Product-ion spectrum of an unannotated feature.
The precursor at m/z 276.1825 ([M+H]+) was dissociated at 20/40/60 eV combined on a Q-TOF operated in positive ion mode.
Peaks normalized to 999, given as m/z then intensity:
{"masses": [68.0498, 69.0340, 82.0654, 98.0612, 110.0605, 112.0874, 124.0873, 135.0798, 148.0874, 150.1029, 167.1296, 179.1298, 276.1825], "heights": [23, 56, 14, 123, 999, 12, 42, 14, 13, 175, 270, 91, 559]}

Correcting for [M+H]+, the parent compound comes out at 276.1825 - 1.0073 = 275.1752 Da.
Filtering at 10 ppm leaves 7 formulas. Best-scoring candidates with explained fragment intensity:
C11H22FN5O2 -1.9 ppm, 89%
C14H21N5O +2.2 ppm, 100%
C12H26N3O2P -3.8 ppm, 89%
C13H26ClN3O -4.4 ppm, 32%
C13H25NO5 +7.1 ppm, 29%
Given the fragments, C14H21N5O is the most plausible formula (+2.2 ppm; RDBE 7).
Identify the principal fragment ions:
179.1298 C9H15N4+, loss of C5H7NO
167.1296 C8H15N4+, loss of C6H7NO
150.1029 C8H12N3+, loss of C6H10N2O
124.0873 C6H10N3+, loss of C8H12N2O
110.0605 C6H8NO+, loss of C8H14N4
98.0612 C5H8NO+, loss of C9H14N4
Best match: CCc1nc2n(n1)CC(NCc1nc(C)c(C)o1)CC2 [C14H21N5O]
